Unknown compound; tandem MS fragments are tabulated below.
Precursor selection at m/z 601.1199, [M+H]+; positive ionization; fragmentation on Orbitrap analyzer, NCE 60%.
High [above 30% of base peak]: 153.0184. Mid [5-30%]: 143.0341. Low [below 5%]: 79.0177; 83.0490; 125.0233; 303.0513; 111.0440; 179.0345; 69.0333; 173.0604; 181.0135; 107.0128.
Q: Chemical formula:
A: C28H24O15
Q: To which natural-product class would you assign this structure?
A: Shikimates and Phenylpropanoids / Flavonoids
Q: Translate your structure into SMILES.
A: CC1OC(Oc2c(-c3ccc(O)c(O)c3)oc3cc(O)cc(O)c3c2=O)C(OC(=O)c2cc(O)c(O)c(O)c2)C(O)C1O
Q: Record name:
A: 2''-O-Galloylquercitrin
Q: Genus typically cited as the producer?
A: Persicaria
